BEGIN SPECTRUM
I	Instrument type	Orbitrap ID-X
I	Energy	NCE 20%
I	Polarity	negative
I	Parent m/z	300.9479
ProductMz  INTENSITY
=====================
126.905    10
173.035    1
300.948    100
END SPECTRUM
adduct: [M-H]-
formula: C9H7IN2O2
diagnostic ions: 126.905 = iodide
groups: ester; methoxy; benzene ring; pyrazole
smiles: COC(=O)c1cccc2n[nH]c(I)c12
name: Methyl 3-iodo-1H-indazole-4-carboxylate
